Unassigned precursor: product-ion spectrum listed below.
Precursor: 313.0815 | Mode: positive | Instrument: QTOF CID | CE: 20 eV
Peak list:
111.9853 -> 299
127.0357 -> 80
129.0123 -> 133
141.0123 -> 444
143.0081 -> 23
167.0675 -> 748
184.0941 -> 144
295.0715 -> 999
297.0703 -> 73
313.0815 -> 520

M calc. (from [M+H]+): 313.0815 - 1.0073 = 312.0742 Da
Exam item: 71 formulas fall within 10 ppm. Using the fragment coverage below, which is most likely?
C14H14F2N2O2S -0.6 ppm, 98%
C9H12N8O3S -3.5 ppm, 98%
C10H21N2O3PS2 +3.5 ppm, 98%
C11H15F3N2O3S -4.2 ppm, 98%
Fragment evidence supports C14H14F2N2O2S and C9H12N8O3S equally; accepted formula C14H14F2N2O2S at -0.6 ppm with RDBE 8.
How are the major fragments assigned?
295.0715 C14H13F2N2OS+, loss of water (H2O)
184.0941 C10H12F2N+, loss of C4H3NO2S
167.0675 C10H9F2+, loss of C4H6N2O2S
127.0357 C7H5F2+, loss of C7H10N2O2S
111.9853 C4H2NOS+, loss of C10H13F2NO
For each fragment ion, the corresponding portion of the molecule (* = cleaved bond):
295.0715 *CC(CNC(=O)c1cscn1)Cc1ccc(F)c(F)c1
184.0941 *CC(CN*)Cc1ccc(F)c(F)c1
167.0675 *CC(C*)Cc1ccc(F)c(F)c1
127.0357 *Cc1ccc(F)c(F)c1
Pretty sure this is O=C(NCC(CO)Cc1ccc(F)c(F)c1)c1cscn1 - formula checks out as C14H14F2N2O2S.
